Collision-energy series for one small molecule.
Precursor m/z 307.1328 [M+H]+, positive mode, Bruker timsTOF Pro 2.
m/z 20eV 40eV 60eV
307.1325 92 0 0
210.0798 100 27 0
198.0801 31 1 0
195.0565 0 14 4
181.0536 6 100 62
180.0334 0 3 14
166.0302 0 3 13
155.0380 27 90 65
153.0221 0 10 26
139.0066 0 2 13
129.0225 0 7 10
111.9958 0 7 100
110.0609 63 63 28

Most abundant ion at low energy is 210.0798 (C10H13ClN3+); at high energy it is 111.9958 (C5H3ClN+).
Major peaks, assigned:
210.0798 C10H13ClN3+, 198.0801 C9H13ClN3+, 181.0536 C9H10ClN2+, 180.0334 C8H7ClN3+, 155.0380 C7H8ClN2+, 153.0221 C7H6ClN2+, 139.0066 C6H4ClN2+, 129.0225 C5H6ClN2+
Based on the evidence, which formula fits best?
C15H19ClN4O
Putative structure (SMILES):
Cc1nc(CN2CCN(c3ccc(Cl)cn3)CC2)oc1C
Chemical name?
1-(5-chloropyridin-2-yl)-4-[(4,5-dimethyl-1,3-oxazol-2-yl)methyl]piperazine
